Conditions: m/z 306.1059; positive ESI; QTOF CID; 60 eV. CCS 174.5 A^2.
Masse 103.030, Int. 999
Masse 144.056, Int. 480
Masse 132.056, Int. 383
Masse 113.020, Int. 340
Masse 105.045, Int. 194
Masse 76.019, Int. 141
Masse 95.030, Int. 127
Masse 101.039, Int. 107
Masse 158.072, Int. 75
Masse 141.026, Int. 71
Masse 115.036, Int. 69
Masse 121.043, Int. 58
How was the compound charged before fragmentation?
[M+H]+
Best-fit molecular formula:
C15H13F2N3O2
For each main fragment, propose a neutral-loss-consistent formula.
121.043 C8H6F+; 115.036 C6H5F2+; 113.020 C6H3F2+; 105.045 C6H5N2+; 103.030 C6H3N2+; 95.030 C6H4F+; 76.019 C5H2N+
What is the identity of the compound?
6-{[3-(3,4-difluorophenoxy)-2-hydroxypropyl]amino}pyridine-3-carbonitrile
Molecular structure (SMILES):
O(CC(O)CNc1ccc(C#N)cn1)c1ccc(F)c(F)c1
